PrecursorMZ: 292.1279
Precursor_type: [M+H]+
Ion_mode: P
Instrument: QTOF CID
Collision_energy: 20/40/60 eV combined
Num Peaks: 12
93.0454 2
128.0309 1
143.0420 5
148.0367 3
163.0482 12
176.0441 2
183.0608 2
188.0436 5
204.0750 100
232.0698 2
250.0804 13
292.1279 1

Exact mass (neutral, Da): 291.1195
What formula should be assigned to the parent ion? C12H17F3N3O2+
Main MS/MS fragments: 250.0804 C9H11F3N3O2+; 204.0750 C8H9F3N3+; 188.0436 C7H5F3N3+; 143.0420 C6H5F2N2+
Propose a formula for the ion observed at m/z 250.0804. C9H11F3N3O2+
Losses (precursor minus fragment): C3H6 (propene) to 250.0804; C4H8O2 (C4H8O2) to 204.0750
Predicted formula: C12H16F3N3O2
Double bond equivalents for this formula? 5
Functional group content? ester; aniline nitrogen; pyrimidine; trifluoromethyl
Structure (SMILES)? CC(C)OC(=O)C(C)N(C)c1nccc(C(F)(F)F)n1
